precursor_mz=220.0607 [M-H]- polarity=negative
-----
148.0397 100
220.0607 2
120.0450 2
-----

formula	C11H11NO4
smiles	O=C(O)CCN1C(=O)COc2ccccc21
instrument	Orbitrap ID-X
collision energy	NCE 20%
